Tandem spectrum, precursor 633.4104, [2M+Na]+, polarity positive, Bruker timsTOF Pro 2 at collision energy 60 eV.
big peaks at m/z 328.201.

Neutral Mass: 305.2103
Formula: C17H27N3O2
Precursor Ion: C34H54N6NaO4+
